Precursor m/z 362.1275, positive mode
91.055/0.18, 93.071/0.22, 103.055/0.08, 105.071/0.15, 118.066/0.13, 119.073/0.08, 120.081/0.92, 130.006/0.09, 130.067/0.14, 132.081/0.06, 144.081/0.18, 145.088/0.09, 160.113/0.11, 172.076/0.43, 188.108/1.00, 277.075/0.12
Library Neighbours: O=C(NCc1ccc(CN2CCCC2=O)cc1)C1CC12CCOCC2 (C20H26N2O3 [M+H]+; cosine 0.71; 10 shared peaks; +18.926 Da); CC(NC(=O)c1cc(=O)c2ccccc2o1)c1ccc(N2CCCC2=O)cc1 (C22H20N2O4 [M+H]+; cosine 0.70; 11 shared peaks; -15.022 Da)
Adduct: [M+H]+
Formula: C18H20ClN3O3
Fragments: 188.108 C12H14NO+; 172.076 C11H10NO+; 120.081 C8H10N+
Diagnostic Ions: 91.055 = benzyl/tropylium
Groups: amide; lactam; benzene ring; aryl chloride
Smiles: c1cc(CN2CCCC2=O)ccc1CNC(=O)Cc1c(C)noc1Cl
Name: 2-(5-chloro-3-methyl-1,2-oxazol-4-yl)-N-({4-[(2-oxopyrrolidin-1-yl)methyl]phenyl}methyl)acetamide
Instrument: Bruker timsTOF Pro 2
Collision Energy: 40 eV
Ccs: 171.1
